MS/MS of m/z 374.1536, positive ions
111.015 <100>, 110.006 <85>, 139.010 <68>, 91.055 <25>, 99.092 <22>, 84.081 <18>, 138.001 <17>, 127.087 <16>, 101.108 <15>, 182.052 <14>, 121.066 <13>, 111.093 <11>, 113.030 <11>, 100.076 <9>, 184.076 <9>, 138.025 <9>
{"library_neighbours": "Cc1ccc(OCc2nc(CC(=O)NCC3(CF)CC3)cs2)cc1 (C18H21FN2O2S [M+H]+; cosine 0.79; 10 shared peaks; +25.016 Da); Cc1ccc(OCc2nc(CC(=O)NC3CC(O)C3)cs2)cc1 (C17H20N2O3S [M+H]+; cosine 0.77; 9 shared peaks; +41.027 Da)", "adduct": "[M+H]+", "formula": "C19H23N3O3S", "smiles": "CCC1C(=O)NCCN1C(=O)Cc1csc(COc2ccc(C)cc2)n1", "instrument": "Bruker timsTOF Pro 2", "collision_energy": "60 eV", "ccs": "196.8"}
